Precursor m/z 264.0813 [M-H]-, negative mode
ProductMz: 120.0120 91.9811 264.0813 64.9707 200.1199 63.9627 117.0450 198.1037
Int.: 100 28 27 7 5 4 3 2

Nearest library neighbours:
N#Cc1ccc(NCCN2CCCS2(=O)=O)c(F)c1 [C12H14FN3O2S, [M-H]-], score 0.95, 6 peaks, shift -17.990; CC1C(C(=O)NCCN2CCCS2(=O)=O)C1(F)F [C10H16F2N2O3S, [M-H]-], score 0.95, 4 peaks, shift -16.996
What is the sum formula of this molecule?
C12H15N3O2S
Main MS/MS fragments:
120.0120 C3H6NO2S-; 91.9811 CH2NO2S-; 64.9707 HO2S-
Structure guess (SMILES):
N#Cc1ccc(NCCN2CCCS2(=O)=O)cc1
Instrument:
Bruker timsTOF Pro 2
Energy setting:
20/40/60 eV combined
Collision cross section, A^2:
158.6
